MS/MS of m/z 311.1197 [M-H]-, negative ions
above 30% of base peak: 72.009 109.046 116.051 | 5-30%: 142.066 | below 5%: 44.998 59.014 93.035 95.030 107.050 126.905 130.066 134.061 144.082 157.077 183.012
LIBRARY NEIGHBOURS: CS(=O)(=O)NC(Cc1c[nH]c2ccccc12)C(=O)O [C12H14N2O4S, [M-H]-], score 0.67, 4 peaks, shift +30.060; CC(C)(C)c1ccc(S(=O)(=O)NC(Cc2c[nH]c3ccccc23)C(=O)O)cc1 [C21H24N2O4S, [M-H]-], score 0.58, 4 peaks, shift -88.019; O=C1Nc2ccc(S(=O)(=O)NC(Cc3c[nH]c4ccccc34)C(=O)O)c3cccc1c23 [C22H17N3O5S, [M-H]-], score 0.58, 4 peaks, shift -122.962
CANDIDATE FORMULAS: C18H17FN2O2 (-1.4 ppm), C11H14F2N8O (+3.6 ppm), C11H17FN8S (-3.6 ppm), C9H20N4O8 (-3.6 ppm); 22 CHNOPSFCl formulas within 5 ppm
FORMULA: C18H17FN2O2
DIAGNOSTIC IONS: 59.014 = acetate or sugar cross-ring ion
SMILES: O=C(O)C(Cc1c[nH]c2ccccc12)NCc1ccccc1F
NAME: N-(2-fluorobenzyl)tryptophan
INSTRUMENT: Orbitrap ID-X
COLLISION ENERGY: NCE 60
